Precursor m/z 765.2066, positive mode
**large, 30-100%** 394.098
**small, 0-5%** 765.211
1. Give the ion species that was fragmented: [2M+Na]+
2. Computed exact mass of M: 371.1081
3. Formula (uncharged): C19H15F2N3O3
4. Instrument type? Bruker timsTOF Pro 2
5. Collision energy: 20 eV
6. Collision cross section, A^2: 269.7
